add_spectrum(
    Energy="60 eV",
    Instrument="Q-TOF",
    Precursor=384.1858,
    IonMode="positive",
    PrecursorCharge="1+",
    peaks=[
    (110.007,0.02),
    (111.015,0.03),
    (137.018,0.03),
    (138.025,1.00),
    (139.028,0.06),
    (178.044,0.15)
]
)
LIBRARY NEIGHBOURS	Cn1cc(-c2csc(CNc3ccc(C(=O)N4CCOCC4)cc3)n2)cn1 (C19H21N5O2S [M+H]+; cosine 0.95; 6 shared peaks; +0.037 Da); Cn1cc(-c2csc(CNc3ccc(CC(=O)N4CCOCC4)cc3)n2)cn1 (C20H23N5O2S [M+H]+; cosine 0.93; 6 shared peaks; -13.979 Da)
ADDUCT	[M+H]+
CANDIDATE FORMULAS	C20H25N5OS (+1.4 ppm), C19H30ClN3OS (-3.4 ppm), C14H30ClN5O3S (+7.1 ppm), C24H27ClFN (-8.0 ppm); 66 CHNOPSFCl formulas within 10 ppm
FORMULA	C20H25N5OS
FRAGMENTS	178.044 C8H8N3S+
SMILES	Cn1cc(-c2csc(CNc3ccc(CCN4CCOCC4)cc3)n2)cn1
